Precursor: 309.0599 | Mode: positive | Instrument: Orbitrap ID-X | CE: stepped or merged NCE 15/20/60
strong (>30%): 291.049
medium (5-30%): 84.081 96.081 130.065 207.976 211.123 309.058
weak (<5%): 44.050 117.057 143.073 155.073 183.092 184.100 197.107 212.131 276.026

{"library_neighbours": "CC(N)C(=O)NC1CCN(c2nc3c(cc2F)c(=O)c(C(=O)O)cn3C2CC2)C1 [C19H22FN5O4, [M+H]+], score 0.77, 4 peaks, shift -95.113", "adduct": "[M+H]+", "formula": "C14H17BrN2O", "precursor_ion": "C14H18BrN2O+", "fragments": "291.049 C14H16BrN2+; 211.123 C14H15N2+; 207.976 C9H7BrN+; 96.081 C6H10N+; 84.081 C5H10N+", "smiles": "CN1CCCC1C(O)c1c[nH]c2ccc(Br)cc12"}
